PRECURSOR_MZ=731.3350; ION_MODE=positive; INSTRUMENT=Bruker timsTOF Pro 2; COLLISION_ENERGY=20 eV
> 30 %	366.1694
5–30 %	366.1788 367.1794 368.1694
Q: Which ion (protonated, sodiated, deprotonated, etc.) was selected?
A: [2M+H]+
Q: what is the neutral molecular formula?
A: C22H23NO4
